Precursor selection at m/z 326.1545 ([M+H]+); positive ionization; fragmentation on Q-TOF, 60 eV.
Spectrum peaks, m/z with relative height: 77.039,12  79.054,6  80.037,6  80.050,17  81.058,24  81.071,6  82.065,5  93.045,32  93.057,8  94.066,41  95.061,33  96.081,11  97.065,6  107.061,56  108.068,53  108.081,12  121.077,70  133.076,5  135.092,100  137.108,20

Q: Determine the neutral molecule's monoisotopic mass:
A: 325.1460
Q: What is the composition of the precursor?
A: C15H24N3O3S+
Q: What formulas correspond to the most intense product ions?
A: 135.092 C8H11N2+; 121.077 C7H9N2+; 108.068 C6H8N2+; 107.061 C6H7N2+; 94.066 C6H8N+
Q: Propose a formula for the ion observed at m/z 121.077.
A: C7H9N2+
Q: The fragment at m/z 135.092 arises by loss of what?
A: C7H13NO3S
Q: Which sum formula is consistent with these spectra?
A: C15H23N3O3S
Q: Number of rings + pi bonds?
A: 6
Q: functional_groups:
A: sulfonamide; pyrrolidine; pyrazole
Q: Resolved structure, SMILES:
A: Cn1nc2c(c1S(=O)(=O)N1CC3COCC3(C)C1)CCCC2
